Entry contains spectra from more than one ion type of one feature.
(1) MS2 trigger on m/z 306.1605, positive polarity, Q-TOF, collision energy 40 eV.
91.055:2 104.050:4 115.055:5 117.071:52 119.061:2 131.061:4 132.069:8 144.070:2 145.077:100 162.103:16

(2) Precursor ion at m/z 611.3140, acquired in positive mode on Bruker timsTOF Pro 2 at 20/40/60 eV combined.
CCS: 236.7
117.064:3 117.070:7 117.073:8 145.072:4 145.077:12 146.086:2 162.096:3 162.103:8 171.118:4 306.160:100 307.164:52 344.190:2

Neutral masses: 305.1532 from 306.1605 as [M+H]+; 305.1534 from 611.3140 as [2M+H]+.
- Predicted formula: C19H19N3O
- Assign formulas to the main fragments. from the [M+H]+ precursor, 162.103 C9H12N3+; 145.077 C9H9N2+; 132.069 C8H8N2+; 117.071 C9H9+; 115.055 C9H7+
- SMILES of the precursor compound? O=C(NCCc1c[nH]c2ncccc12)C1CCc2ccccc21
